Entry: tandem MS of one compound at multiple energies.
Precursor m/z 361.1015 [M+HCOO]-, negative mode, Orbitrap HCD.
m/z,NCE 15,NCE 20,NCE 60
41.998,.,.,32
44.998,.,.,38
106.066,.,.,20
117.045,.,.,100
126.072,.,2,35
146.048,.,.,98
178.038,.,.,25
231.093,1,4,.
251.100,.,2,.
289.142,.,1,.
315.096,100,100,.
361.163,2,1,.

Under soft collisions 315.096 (C14H14F3N2O3-) leads; under hard collisions 117.045 (C7H5N2-) leads.
Which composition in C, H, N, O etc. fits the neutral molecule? C14H15F3N2O3
Best-matching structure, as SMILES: CC1(C)C(C(F)(F)F)CCN1C(=O)c1ccnc(C(=O)O)c1
